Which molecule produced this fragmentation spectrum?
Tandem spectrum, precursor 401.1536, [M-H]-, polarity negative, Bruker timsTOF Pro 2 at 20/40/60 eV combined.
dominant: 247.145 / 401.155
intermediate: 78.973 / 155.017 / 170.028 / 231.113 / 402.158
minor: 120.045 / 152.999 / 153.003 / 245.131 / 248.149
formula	C21H26N2O4S
class	Piperidines
smiles	COc1ccc(CNC(=O)C2CCN(S(=O)(=O)Cc3ccccc3)CC2)cc1
